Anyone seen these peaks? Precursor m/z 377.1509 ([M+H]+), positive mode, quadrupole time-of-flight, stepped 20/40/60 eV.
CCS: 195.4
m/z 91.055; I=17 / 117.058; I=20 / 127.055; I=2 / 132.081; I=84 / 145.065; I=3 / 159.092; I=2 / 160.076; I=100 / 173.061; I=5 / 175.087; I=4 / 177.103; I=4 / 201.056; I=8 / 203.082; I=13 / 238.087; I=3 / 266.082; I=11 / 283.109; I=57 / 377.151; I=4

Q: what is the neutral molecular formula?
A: C22H20N2O4
Q: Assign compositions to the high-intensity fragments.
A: 283.109 C16H15N2O3+; 160.076 C10H10NO+; 132.081 C9H10N+
Q: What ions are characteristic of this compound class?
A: 91.055 = benzyl/tropylium
Q: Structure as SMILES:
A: O=C(NCCN1C(=O)Cc2ccccc21)c1occc1COc1ccccc1
